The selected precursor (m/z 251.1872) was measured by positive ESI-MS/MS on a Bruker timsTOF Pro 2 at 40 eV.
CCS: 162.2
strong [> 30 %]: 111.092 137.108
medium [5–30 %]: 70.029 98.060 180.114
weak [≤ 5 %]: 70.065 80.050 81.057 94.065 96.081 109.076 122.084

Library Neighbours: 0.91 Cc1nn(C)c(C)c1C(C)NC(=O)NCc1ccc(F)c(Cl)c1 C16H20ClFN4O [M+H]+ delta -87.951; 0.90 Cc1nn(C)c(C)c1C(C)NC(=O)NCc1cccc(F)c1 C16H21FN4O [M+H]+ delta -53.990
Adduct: [M+H]+
Candidate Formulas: C13H22N4O (+2.2 ppm), C12H27ClN2O (-5.1 ppm), C12H26O5 (+7.6 ppm); 5 CHNOPSFCl formulas within 10 ppm
Formula: C13H22N4O
Precursor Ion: C13H23N4O+
Fragments: 180.114 C9H14N3O+, 137.108 C8H13N2+, 111.092 C6H11N2+
Smiles: Cc1nn(C)c(C)c1C(C)NC(=O)N1CCCC1
